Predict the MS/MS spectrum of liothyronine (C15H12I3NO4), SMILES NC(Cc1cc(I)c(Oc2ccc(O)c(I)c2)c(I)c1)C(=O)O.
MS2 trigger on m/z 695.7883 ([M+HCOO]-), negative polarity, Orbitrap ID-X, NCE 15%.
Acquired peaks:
126.9045 ... 166 | 632.7642 ... 78 | 649.7813 ... 999
